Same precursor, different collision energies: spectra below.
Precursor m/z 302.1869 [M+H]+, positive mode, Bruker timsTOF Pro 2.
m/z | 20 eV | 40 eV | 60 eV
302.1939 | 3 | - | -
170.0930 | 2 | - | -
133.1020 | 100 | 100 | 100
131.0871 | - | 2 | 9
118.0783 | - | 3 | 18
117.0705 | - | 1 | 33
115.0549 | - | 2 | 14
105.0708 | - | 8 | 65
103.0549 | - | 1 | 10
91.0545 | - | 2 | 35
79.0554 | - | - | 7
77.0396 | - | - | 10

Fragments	133.1020 C10H13+; 118.0783 C9H10+; 117.0705 C9H9+; 115.0549 C9H7+; 105.0708 C8H9+; 103.0549 C8H7+; 91.0545 C7H7+
Formula	C17H23N3O2
Smiles	Cc1cc(C)c(CN2CCN3C(=O)C(=O)NCC3C2)cc1C
